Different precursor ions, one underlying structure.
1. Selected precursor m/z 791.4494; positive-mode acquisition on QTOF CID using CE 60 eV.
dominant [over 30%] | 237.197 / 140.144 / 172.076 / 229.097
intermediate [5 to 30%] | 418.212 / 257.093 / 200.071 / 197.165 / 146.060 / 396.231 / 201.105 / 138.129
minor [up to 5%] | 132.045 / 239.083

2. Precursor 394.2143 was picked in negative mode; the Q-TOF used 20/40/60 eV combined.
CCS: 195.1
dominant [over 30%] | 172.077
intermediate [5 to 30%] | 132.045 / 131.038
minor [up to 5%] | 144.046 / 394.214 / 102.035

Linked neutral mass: 395.2211 from 791.4494 as [2M+H]+, 395.2216 from 394.2143 as [M-H]-
Formula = C23H29N3O3
Fragments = from the [2M+H]+ precursor, 257.093 C14H13N2O3+, 229.097 C13H13N2O2+, 200.071 C12H10NO2+, 172.076 C11H10NO+, 140.144 C9H18N+
Smiles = CC1CCN(C(=O)CNC(=O)C2c3ccccc3C(=O)N2C2CC2)CC12CCC2
